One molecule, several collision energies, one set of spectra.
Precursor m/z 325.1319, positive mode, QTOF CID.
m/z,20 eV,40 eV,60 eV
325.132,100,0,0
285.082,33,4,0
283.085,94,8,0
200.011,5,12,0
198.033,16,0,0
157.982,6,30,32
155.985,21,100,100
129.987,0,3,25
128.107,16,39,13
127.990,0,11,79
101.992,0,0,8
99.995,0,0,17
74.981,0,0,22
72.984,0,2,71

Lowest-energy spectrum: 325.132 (C16H22ClN2O3+) on top. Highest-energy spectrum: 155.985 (C6H3ClNO2+) on top.
Adduct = [M+H]+
Fragments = 283.085 C13H16ClN2O3+; 155.985 C6H3ClNO2+; 128.107 C7H14NO+; 127.990 C5H3ClNO+; 99.995 C4H3ClN+
Formula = C16H21ClN2O3
Smiles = CC(C)Oc1ncc(C(=O)N2CCOC3CCCC32)cc1Cl
